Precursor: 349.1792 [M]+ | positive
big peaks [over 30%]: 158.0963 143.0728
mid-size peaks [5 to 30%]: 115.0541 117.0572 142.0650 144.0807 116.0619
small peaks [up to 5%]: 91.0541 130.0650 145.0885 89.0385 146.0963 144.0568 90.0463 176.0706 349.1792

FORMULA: C21H23N3O2
FRAGMENTS: 158.0963 C11H12N+; 143.0728 C10H9N+; 142.0650 C10H8N+; 117.0572 C8H7N+; 115.0541 C9H7+
CLASS: Indoles and derivatives / Tryptamines and derivatives
SMILES: Cc1[nH]c2ccccc2c1CCNCc1ccc(C=CC(=O)NO)cc1
NAME: Panobinostat
INSTRUMENT: Orbitrap ID-X, MSn scans merged into one pseudo-MS2
COLLISION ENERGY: NCE 15/20/40/60 merged
